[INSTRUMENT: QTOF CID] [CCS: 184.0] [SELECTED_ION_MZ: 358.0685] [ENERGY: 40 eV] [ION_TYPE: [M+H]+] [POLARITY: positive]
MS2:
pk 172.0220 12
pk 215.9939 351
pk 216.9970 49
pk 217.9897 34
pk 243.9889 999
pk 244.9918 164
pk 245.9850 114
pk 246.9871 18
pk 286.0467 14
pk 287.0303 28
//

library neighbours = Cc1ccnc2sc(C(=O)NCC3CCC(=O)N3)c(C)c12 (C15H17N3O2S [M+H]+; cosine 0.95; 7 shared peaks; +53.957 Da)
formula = C17H15N3O2S2
fragments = 243.9889 C12H6NOS2+; 215.9939 C11H6NS2+
smiles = O=C1CCN(C(=O)c2ccc(-c3nc4ccccc4s3)s2)CCN1
